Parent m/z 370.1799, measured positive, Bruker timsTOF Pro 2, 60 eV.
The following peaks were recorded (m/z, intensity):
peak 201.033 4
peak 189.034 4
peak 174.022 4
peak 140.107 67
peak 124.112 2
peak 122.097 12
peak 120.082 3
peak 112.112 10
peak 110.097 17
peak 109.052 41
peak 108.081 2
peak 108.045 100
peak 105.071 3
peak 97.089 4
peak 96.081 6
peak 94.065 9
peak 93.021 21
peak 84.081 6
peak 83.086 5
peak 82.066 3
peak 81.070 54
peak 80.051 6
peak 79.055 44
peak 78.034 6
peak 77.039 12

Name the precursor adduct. [M+H]+. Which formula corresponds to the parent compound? C17H27N3O4S. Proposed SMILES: COc1cncc(S(=O)(=O)N2CC3(CCCC3)OCC2CN(C)C)c1.
